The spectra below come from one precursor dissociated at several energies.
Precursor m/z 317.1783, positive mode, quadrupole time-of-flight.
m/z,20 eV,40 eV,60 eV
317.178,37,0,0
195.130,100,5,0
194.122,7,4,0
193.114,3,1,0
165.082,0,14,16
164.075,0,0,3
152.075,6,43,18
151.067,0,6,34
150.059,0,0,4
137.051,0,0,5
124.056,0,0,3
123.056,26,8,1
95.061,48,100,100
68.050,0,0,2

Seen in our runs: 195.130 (C11H16FN2+) tops the low-energy scan, 95.061 (C5H7N2+) tops the high-energy scan.
Identify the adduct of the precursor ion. [M+H]+
What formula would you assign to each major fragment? 195.130 C11H16FN2+, 165.082 C9H10FN2+, 152.075 C8H9FN2+, 151.067 C8H8FN2+, 123.056 C6H7N2O+, 95.061 C5H7N2+
Identify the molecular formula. C17H21FN4O
Top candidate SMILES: CCCN1CCN(C(=O)Cc2ccn(C)n2)c2cc(F)ccc21
